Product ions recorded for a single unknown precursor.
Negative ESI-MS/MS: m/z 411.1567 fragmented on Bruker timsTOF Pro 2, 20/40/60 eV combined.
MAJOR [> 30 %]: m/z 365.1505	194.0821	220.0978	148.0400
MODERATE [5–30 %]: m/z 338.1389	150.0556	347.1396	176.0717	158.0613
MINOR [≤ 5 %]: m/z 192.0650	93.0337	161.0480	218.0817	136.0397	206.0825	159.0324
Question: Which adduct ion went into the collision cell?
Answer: [M+HCOO]-
Question: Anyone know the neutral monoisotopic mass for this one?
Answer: 366.1580
Question: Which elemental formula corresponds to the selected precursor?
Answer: C22H23N2O6-
Question: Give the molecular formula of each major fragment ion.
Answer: 365.1505 C21H21N2O4-, 194.0821 C10H12NO3-, 148.0400 C8H6NO2-
Question: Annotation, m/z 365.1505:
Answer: C21H21N2O4-
Question: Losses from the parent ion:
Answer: CH2O2 (formic acid from the adduct) to 365.1505
Question: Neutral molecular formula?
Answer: C21H22N2O4
Question: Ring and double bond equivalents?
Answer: 12
Question: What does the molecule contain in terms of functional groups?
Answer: amide; alcohol; benzene ring
Question: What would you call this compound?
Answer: N-(2-hydroxypropyl)-3-{[5-(2-methylphenyl)-1,3-oxazol-2-yl]methoxy}benzamide
Question: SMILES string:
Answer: Cc1ccccc1-c1cnc(COc2cccc(C(=O)NCC(C)O)c2)o1
